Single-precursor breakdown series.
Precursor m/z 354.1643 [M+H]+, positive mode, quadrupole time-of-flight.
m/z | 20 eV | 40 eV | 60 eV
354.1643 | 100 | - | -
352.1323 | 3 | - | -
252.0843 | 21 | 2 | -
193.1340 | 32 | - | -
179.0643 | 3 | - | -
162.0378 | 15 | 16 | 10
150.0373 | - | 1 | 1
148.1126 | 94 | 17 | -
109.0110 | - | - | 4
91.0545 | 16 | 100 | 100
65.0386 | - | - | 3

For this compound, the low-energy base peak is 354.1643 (C20H24N3OS+) and the high-energy base peak is 91.0545 (C7H7+).
FRAGMENTS	193.1340 C11H17N2O+, 162.0378 C9H8NS+, 148.1126 C10H14N+, 91.0545 C7H7+
FORMULA	C20H23N3OS
SMILES	C(=O)(CN(CC)Cc1ccccc1)NCCc1nc2ccccc2s1
